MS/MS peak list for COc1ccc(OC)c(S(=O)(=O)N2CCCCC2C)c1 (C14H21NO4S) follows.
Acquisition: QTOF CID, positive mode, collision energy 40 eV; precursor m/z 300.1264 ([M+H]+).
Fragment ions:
(77.0386,100%) "C6H5+";(79.0544,28%) "C6H7+";(81.0700,13%) "C6H9+";(84.0809,64%) "C5H10N+";(92.0258,32%) "C6H4O+";(94.0414,28%) "C6H6O+";(98.0965,29%) "C6H12N+";(107.0494,89%) "C7H7O+";(109.0651,74%) "C7H9O+";(125.0601,17%) "C7H9O2+";(137.0603,20%) "C8H9O2+";(153.0549,10%)
CCS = 160.8
